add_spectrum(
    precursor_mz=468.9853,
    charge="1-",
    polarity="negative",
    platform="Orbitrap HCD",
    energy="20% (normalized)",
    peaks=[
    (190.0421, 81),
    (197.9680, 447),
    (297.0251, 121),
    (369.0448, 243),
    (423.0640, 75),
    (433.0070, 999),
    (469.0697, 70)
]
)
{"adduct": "[M+Cl]-", "formula": "C19H15ClN2O4S2", "smiles": "O=C(O)CCCc1cc2cc(Cl)ccc2n1S(=O)(=O)c1ccc2ncsc2c1", "name": "Lanifibranor"}
